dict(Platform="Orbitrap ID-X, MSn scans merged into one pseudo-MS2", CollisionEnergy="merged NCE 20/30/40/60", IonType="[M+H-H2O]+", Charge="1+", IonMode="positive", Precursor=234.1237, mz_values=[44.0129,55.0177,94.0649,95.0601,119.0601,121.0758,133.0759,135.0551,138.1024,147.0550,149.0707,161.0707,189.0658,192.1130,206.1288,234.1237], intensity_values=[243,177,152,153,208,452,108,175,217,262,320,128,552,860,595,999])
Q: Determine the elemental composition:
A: C12H17N3O3
Q: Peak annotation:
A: 206.1288 C11H16N3O+, 192.1130 C10H14N3O+, 189.0658 C10H9N2O2+
Q: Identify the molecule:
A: 1-ethyl-2-(1-methyl-1H-pyrazol-4-yl)-6-oxopiperidine-3-carboxylic acid
Q: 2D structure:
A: CCN1C(=O)CCC(C(=O)O)C1c1cnn(C)c1
